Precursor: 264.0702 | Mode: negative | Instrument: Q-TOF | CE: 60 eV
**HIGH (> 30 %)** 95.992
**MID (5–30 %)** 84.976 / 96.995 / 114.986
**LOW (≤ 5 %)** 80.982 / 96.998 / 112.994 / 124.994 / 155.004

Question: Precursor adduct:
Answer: [M-H]-
Question: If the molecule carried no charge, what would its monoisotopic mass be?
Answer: 265.0773
Question: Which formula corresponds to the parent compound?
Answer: C13H15NO3S
Question: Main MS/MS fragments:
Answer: 95.992 C4H2NS-
Question: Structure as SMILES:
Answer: COC(=O)c1csc(NC(=O)CC2C=CCC2)c1
